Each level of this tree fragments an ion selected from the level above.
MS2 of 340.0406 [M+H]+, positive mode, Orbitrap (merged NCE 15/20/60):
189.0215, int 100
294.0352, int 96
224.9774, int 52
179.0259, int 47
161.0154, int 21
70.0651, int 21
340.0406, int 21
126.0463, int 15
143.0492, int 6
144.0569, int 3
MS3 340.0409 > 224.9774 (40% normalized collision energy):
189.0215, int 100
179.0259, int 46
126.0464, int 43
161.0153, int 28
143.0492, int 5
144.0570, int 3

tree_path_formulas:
C15H15ClNO4S+ -(C5H9NO2)-> C10H6ClO2S+
Formula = C15H14ClNO4S
Class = Naphthalene sulfonic acids and derivatives
Smiles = O=C(O)C1CCCN1S(=O)(=O)c1cccc2cccc(Cl)c12
